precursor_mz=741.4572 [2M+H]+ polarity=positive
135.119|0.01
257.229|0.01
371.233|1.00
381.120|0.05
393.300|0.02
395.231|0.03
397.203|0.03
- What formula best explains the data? C22H30N2O3
- SMILES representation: N1(C(=O)C23CC4CC(CC(C4)C2)C3)CCN(C(=O)c2ccoc2CC)CC1
- Which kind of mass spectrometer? Bruker timsTOF Pro 2
- Collision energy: 20 eV
- CCS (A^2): 280.2
